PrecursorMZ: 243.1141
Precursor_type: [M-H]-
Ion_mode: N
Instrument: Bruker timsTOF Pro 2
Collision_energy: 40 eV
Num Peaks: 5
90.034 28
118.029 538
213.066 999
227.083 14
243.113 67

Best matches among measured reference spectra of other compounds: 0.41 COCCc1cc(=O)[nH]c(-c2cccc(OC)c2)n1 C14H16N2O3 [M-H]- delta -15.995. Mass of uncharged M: 244.1212. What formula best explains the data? C14H16N2O2. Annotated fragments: 213.066 C12H9N2O2-, 118.029 C7H4NO-. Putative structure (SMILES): CCC(C)c1cc(=O)[nH]c(-c2cccc(O)c2)n1.
